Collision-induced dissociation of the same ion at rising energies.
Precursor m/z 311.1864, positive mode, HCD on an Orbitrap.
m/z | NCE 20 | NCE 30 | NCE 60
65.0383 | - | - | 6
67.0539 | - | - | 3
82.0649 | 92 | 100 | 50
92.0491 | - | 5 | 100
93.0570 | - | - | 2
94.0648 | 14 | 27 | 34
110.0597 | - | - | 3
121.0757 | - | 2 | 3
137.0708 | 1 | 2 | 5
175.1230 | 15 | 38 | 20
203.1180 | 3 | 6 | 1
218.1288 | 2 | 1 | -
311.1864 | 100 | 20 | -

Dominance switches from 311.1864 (C18H23N4O+) to 92.0491 (C6H6N+) across the collision energy range.
adduct: [M+H]+
fragments: 175.1230 C11H15N2+, 94.0648 C6H8N+, 92.0491 C6H6N+, 82.0649 C5H8N+
formula: C18H22N4O
smiles: O=c1ccc(C2CC2)nn1C1CCN(Cc2cccnc2)CC1
